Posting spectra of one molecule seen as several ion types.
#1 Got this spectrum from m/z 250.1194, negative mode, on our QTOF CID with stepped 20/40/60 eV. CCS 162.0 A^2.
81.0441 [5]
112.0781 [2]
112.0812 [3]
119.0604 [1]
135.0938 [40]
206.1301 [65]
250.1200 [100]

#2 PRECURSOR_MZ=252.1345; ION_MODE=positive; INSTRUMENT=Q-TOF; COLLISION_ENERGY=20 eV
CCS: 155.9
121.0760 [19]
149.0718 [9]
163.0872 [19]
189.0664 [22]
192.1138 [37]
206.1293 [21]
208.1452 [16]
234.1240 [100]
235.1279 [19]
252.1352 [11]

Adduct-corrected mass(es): 251.1267 from 250.1194 as [M-H]-, 251.1272 from 252.1345 as [M+H]+.
Empirical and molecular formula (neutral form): C12H17N3O3. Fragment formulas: from the [M+H]+ precursor, 234.1240 C12H16N3O2+; 206.1293 C11H16N3O+; 192.1138 C10H14N3O+; 189.0664 C10H9N2O2+; 163.0872 C9H11N2O+. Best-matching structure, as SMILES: C(=O)(O)C1CCC(=O)N(CC)C1c1cnn(C)c1.
